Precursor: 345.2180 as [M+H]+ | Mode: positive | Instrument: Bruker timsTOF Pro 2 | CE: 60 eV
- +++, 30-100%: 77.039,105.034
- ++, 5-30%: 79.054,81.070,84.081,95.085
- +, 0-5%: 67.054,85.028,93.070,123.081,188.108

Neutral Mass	344.2100
Precursor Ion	C20H29N2O3+
Fragments	188.108 C12H14NO+; 105.034 C7H5O+; 95.085 C7H11+; 84.081 C5H10N+; 81.070 C6H9+; 79.054 C6H7+; 77.039 C6H5+; 67.054 C5H7+
Diagnostic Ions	105.034 = benzoyl; 84.081 = tetrahydropyridinium (piperidine type); 77.039 = phenyl
Formula	C20H28N2O3
Rdbe	8
Groups	amide, benzene ring, piperidine
Name	N-(1-benzoylpiperidin-3-yl)-3-(5-methyloxolan-2-yl)propanamide
Smiles	CC1CCC(CCC(=O)NC2CCCN(C(=O)c3ccccc3)C2)O1
